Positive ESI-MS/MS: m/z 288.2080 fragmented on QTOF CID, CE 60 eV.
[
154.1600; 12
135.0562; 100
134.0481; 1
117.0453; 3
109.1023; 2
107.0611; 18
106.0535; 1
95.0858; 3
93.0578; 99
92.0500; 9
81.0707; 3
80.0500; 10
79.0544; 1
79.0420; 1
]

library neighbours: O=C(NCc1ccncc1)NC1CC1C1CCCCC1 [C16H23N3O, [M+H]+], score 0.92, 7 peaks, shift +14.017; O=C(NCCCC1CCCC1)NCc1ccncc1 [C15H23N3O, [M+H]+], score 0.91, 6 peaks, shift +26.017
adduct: [M+H]+
candidate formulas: C15H30NO2P (-2.4 ppm), C17H25N3O (+3.3 ppm), C7H23F2N9O (+4.7 ppm), C14H29N3OS (-8.4 ppm); 8 CHNOPSFCl formulas within 10 ppm
formula: C17H25N3O
fragments: 135.0562 C7H7N2O+; 107.0611 C6H7N2+; 93.0578 C6H7N+
rdbe: 7
smiles: O=C(NCc1ccncc1)N1CCC2(CCCCC2)CC1
